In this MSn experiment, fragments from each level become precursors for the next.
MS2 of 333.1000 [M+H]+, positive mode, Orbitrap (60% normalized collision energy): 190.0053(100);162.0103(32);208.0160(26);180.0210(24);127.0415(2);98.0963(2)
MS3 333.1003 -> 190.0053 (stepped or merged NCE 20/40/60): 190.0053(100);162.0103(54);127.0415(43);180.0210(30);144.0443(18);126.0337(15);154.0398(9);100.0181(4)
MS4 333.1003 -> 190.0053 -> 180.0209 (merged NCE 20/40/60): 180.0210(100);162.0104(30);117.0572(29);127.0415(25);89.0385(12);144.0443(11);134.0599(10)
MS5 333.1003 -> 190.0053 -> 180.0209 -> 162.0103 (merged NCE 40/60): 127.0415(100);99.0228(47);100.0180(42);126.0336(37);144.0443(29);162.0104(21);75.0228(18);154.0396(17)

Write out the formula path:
C17H18ClN2O3+ -(C7H13NO2)-> C10H5ClNO+
{"formula": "C17H17ClN2O3", "smiles": "CC1(C(=O)O)CCCN(C(=O)c2ccc(Cl)c3cccnc23)C1", "name": "1-(5-chloroquinoline-8-carbonyl)-3-methylpiperidine-3-carboxylic acid"}
